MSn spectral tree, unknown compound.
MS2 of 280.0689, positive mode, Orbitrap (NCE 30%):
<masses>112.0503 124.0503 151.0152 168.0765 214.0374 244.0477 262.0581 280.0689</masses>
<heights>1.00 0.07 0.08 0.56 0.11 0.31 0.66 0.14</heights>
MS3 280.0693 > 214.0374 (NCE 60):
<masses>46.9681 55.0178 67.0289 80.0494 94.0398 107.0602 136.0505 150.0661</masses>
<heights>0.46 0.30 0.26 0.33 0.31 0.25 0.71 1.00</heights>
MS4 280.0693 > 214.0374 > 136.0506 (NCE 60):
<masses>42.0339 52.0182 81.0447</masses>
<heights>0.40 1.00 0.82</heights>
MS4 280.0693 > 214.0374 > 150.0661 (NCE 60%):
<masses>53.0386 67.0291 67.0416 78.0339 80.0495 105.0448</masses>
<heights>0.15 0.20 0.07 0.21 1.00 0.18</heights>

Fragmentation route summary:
C8H15N3O6P+ -(CH6O3)-> C7H9N3O3P+ -(CH3O2P)-> C6H6N3O+
C8H15N3O6P+ -(CH6O3)-> C7H9N3O3P+ -(HO2P)-> C7H8N3O+
In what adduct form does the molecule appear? [M+H]+
Which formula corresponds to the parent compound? C8H14N3O6P
Class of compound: Pyrimidines and pyrimidine derivatives
Name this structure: Cidofovir
Putative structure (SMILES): Nc1ccn(CC(CO)OCP(=O)(O)O)c(=O)n1
